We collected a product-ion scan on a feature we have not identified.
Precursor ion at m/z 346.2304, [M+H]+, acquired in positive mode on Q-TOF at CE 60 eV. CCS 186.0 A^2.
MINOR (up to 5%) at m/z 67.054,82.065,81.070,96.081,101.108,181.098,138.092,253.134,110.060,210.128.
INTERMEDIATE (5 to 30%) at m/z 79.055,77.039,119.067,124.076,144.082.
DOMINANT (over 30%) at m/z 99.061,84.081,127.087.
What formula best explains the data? C17H29F2N3O2. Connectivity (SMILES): CC(C)(C)NC(=O)N1CCC(NC(=O)C2CCC(F)(F)CC2)CC1.
